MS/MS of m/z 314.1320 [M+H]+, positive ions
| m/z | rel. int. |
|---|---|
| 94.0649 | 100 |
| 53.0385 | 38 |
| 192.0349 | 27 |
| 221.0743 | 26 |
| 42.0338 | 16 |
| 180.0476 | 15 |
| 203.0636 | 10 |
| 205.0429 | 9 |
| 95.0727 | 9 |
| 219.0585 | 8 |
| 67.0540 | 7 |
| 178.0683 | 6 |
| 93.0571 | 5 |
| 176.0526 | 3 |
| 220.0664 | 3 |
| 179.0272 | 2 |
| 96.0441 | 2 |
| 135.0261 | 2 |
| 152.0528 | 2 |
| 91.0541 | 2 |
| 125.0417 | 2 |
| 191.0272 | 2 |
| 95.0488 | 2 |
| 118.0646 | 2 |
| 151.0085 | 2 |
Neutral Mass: 313.1249
Formula: C17H19N3OS
Fragments: 221.0743 C11H13N2OS+, 203.0636 C11H11N2S+, 192.0349 C9H8N2OS+, 94.0649 C6H8N+, 53.0385 C4H5+
Smiles: c12c(sc3nc(C)n(-n4c(C)ccc4C)c(=O)c13)CCCC2
Name: 3-(2,5-dimethylpyrrol-1-yl)-2-methyl-5,6,7,8-tetrahydro-[1]benzothiolo[2,3-d]pyrimidin-4-one
Instrument: Orbitrap ID-X
Collision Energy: 60% (normalized)
